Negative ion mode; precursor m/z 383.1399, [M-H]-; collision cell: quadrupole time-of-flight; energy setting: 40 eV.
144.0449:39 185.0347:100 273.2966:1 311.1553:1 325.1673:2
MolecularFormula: C24H20N2O3. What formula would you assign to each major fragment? 185.0347 C10H5N2O2-, 144.0449 C9H6NO-. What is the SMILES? O=C(NCc1ccc(OCc2ccccc2)cc1)c1c[nH]c(=O)c2ccccc12.
